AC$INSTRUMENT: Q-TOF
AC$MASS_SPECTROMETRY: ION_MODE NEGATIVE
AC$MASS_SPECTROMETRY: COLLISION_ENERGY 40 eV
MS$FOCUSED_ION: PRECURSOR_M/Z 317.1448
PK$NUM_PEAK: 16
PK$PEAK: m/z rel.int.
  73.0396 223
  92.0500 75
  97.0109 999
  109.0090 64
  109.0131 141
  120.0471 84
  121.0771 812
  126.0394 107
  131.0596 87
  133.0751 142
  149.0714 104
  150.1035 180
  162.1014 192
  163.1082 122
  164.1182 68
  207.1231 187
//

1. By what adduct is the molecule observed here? [M-H]-
2. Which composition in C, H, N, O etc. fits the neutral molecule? C16H22N4OS
3. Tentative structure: Cc1ccc(CNC(=O)CN2CCCC(c3ccn[nH]3)C2)s1
